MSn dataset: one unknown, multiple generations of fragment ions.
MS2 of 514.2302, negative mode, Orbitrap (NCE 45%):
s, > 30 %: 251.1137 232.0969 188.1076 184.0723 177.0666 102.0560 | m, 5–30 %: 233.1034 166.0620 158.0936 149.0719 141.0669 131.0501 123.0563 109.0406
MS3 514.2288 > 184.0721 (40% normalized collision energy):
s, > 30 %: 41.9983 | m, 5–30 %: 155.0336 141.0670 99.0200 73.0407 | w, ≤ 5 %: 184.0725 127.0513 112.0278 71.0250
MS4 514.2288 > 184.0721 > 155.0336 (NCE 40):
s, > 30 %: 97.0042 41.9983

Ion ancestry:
C25H32N5O7- -(C18H22N2O4)-> C7H10N3O3- -(C2H5)-> C5H5N3O3-
Q: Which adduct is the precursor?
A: [M-H]-
Q: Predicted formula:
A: C25H33N5O7
Q: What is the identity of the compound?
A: Asterinin D
Q: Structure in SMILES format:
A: CCC(NC(=O)CC(NC(=O)C(CO)NC(=O)C(CC)NC(=O)c1ccc[nH]1)c1ccccc1)C(=O)O
Q: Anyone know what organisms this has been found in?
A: Aster tataricus
